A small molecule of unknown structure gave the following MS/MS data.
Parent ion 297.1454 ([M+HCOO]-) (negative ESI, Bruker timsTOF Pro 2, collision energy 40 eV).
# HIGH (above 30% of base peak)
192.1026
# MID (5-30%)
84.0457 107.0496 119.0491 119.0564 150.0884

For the [M+HCOO]- case the neutral comes to 297.1454 - 44.9982 = 252.1472 Da.
There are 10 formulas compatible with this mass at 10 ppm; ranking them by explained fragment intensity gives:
C13H20N2O3 -0.8 ppm, 100%
C8H21ClN6O +2.6 ppm, 82%
C7H21N6O2P +3.3 ppm, 82%
Selected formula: C13H20N2O3 (error -0.8 ppm, RDBE 5).
My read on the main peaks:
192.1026 C11H14NO2-, loss of C3H7NO3
119.0491 C8H7O-, loss of C6H14N2O4
107.0496 C7H7O-, loss of C7H14N2O4
84.0457 C4H6NO-, loss of C10H15NO4
Bond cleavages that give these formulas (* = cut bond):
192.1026 *C1(O)CCCN(C(=O)C2CC=CC2)C1
So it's NC(=O)CC1(O)CCCN(C(=O)C2CC=CC2)C1, which fits C13H20N2O3.
